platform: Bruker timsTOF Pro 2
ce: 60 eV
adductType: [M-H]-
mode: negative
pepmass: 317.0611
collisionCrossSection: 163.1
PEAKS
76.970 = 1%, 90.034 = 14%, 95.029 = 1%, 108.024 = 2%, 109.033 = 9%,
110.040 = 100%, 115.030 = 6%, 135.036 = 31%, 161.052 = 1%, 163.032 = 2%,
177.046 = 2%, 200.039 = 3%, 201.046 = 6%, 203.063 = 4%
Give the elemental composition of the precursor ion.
C12H14FN2O5S-
Assigned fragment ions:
135.036 C7H4FN2-; 110.040 C6H5FN-; 90.034 C6H4N-
Q: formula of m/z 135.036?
C7H4FN2-
Precursor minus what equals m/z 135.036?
C5H10O5S
Formula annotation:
C12H15FN2O5S
What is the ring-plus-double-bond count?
6
Structure, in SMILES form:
CS(=O)(=O)Nc1ccc(F)cc1C(=O)NCCCC(=O)O
Give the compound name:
4-[(5-fluoro-2-methanesulfonamidophenyl)formamido]butanoic acid
